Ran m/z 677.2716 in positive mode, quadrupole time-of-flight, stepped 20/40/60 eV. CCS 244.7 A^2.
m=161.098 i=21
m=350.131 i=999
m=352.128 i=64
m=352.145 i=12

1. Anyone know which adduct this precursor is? [2M+Na]+
2. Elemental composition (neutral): C18H21N3OS
3. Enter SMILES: CC(NC(=O)c1cccc(CC#N)c1)c1nc(C(C)(C)C)cs1
